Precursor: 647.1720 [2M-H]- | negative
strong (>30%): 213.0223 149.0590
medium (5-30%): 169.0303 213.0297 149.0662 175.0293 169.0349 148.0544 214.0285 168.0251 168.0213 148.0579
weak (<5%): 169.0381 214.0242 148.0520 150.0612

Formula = C13H16N4O4S
Rdbe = 8
Groups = carboxylic acid, sulfonamide, benzene ring
Smiles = Cc1cc(C)c(S(=O)(=O)Nc2nnn(C)c2C)cc1C(=O)O
Name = 5-[(1,5-dimethyl-1H-1,2,3-triazol-4-yl)sulfamoyl]-2,4-dimethylbenzoic acid
Instrument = Bruker timsTOF Pro 2
Collision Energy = 60 eV
Ccs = 235.8
